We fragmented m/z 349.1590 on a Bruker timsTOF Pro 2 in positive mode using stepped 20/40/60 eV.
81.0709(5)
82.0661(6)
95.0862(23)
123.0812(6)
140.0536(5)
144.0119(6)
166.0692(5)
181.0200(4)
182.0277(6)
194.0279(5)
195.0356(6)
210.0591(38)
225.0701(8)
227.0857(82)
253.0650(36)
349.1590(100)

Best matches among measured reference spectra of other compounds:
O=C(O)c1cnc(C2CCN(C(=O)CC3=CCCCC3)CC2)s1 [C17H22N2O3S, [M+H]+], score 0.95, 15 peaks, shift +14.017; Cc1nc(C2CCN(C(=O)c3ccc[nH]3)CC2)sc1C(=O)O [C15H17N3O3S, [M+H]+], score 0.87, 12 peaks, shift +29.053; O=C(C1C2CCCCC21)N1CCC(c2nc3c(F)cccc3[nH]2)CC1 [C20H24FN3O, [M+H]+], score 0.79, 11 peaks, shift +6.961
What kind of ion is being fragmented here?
[M+H]+
State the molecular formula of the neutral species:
C18H24N2O3S
Precursor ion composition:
C18H25N2O3S+
Main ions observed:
253.0650 C11H13N2O3S+, 210.0591 C10H12NO2S+, 144.0119 C5H6NO2S+, 123.0812 C8H11O+, 95.0862 C7H11+
Give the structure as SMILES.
Cc1nc(C2CCN(C(=O)CC3=CCCCC3)CC2)sc1C(=O)O
